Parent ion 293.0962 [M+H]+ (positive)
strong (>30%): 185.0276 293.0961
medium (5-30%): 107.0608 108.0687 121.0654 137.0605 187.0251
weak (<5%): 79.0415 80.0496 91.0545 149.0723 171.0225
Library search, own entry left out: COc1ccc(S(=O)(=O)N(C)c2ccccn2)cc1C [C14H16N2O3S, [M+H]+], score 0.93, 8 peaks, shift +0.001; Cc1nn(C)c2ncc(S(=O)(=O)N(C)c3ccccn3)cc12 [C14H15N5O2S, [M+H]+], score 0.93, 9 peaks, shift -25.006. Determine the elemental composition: C14H16N2O3S. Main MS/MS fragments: 185.0276 C8H9O3S+, 121.0654 C8H9O+, 108.0687 C6H8N2+, 107.0608 C6H7N2+, 80.0496 C5H6N+. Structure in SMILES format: COc1ccc(S(=O)(=O)N(C)c2ccccn2)c(C)c1. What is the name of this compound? 4-methoxy-N,2-dimethyl-N-(pyridin-2-yl)benzene-1-sulfonamide. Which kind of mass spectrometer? Bruker timsTOF Pro 2. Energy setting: 20 eV. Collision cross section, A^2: 161.2.
